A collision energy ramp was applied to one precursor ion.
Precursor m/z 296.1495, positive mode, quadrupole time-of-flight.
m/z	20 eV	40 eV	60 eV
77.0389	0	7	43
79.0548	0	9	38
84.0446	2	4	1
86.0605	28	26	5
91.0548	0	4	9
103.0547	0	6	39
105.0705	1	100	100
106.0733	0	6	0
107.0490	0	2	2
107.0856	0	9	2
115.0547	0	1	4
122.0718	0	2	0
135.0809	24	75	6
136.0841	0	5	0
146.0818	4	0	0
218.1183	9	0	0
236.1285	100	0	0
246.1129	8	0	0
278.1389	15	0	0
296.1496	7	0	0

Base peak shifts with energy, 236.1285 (C13H18NO3+) first, then 105.0705 (C8H9+) at the top of the ramp.
{"adduct": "[M+H]+", "formula": "C15H21NO5", "smiles": "COC(=O)C(C)(O)CNC(=O)COc1cc(C)ccc1C"}
